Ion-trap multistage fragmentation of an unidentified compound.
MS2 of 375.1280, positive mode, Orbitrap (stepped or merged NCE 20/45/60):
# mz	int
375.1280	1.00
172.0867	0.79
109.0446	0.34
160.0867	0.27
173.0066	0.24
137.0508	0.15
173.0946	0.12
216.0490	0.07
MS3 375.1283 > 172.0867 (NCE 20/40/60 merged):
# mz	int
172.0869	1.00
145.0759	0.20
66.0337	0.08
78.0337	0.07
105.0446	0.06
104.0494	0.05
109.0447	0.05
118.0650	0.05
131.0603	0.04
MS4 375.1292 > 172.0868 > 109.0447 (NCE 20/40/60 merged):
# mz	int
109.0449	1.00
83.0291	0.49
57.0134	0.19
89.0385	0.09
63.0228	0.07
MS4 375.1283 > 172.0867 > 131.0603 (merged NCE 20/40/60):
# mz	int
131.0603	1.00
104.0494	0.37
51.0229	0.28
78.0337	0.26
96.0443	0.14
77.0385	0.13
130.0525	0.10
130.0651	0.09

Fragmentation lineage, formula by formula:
C18H20FN4O2S+ -(C8H10FNO2S)-> C10H10N3+ -(C2H3N)-> C8H7N2+
- Which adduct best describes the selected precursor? [M+H]+
- Give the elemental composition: C18H19FN4O2S
- Give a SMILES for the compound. Cc1cc(F)ccc1S(=O)(=O)NCCn1nc(-c2cccnc2)cc1C
